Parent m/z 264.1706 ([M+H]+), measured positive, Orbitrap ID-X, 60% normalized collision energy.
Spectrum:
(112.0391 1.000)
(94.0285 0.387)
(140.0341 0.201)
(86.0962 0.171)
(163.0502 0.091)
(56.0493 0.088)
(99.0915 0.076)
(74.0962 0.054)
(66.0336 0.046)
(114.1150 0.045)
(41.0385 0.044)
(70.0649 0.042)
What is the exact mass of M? 263.1634
Precursor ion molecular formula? C14H22N3O2+
Formula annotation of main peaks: 163.0502 C8H7N2O2+; 94.0285 C5H4NO+; 86.0962 C5H12N+
Fragment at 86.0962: C5H12N+
What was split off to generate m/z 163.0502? C6H15N
Are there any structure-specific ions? 70.0649 = pyrrolinium (proline/pyrrolidine immonium)
Molecular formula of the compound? C14H21N3O2
Degree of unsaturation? 6
Which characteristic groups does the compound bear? amide, tertiary amine, pyridine, pyrrolidine
Identity: 6-[3-(diethylamino)pyrrolidine-1-carbonyl]-1,2-dihydropyridin-2-one
Report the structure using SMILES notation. N1(C(=O)c2cccc(=O)[nH]2)CCC(N(CC)CC)C1
